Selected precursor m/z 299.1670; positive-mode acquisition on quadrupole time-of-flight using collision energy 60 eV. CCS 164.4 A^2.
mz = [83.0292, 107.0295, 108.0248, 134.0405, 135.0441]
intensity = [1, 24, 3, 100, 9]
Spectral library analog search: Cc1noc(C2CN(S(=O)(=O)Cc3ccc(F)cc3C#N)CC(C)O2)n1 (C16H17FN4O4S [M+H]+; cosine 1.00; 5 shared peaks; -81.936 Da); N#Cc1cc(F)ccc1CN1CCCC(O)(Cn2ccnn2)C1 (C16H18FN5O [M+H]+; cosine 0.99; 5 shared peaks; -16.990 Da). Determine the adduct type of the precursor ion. [M+H]+. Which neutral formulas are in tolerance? C14H28F2S2 (-1.1 ppm), C17H19FN4 (+1.2 ppm), C13H28Cl2N2O (+6.2 ppm), C14H25F3OS (+6.4 ppm); 24 CHNOPSFCl formulas within 10 ppm. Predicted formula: C17H19FN4. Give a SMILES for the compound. N#Cc1cc(F)ccc1CN1CCCCC1Cn1cccn1.
